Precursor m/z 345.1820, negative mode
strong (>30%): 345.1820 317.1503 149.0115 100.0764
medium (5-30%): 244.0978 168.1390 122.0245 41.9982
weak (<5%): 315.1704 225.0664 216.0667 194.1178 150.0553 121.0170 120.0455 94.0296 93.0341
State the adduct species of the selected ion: [M-H]-
Possible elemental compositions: C19H26N2O4 (+0.1 ppm), C9H24F2N8O4 (+1.2 ppm), C12H23F5N6 (-3.3 ppm), C12H23FN8O3 (+4.5 ppm); 21 CHNOPSFCl formulas within 5 ppm
Top-ranked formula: C19H26N2O4
What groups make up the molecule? amide; benzene ring; piperidine
Structure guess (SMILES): CC(C)(C)C(=O)N1CCC(C(=O)Nc2ccc3c(c2)OCCO3)CC1
Title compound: N-(2,3-dihydro-1,4-benzodioxin-6-yl)-1-(2,2-dimethylpropanoyl)piperidine-4-carboxamide
MS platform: Orbitrap ID-X
Energy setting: stepped or merged NCE 20/45/60
